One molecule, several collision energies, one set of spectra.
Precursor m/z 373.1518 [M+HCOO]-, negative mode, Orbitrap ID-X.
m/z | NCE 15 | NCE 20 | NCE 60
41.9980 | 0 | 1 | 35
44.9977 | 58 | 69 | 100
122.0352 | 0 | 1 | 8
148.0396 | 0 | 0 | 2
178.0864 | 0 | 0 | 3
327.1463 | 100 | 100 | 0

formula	C17H20N4O3
smiles	CC(C)Oc1ccc(C(=O)NCCNC(=O)c2cnccn2)cc1
